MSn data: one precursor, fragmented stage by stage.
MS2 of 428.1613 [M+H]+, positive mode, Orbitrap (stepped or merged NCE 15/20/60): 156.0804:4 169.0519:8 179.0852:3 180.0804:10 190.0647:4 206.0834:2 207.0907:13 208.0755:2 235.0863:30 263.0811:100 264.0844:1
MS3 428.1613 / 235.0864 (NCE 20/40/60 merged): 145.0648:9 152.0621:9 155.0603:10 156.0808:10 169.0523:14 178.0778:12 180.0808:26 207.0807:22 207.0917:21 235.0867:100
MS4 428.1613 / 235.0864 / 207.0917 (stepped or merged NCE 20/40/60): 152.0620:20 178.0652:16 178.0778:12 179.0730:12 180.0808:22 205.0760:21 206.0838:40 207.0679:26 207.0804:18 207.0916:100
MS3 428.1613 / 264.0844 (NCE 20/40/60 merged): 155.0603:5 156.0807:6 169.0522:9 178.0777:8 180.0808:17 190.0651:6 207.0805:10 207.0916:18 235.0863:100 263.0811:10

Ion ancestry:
C25H22N3O4+, minus C10H11NO3 gives C15H11N2O+, minus CO gives C14H11N2+
1. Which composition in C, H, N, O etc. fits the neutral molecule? C25H21N3O4
2. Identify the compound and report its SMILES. O=C(Cn1nc(-c2ccc3ccccc3c2)ccc1=O)NC(Cc1ccccc1)C(=O)O
